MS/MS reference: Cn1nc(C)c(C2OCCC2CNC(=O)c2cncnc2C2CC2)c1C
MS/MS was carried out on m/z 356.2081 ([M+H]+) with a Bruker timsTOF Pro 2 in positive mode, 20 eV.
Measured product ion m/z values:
          mz    rel_int %
     83.0493          100
    246.1244           78
    111.0920           52
    193.1341           38
    356.2091           24
    181.1339           21
    176.0823            9
    147.0559            3
CCS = 184.5
